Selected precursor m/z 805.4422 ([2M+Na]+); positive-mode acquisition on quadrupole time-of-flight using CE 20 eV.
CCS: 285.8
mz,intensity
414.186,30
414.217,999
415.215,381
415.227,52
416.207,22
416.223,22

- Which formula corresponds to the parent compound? C24H29N3O2
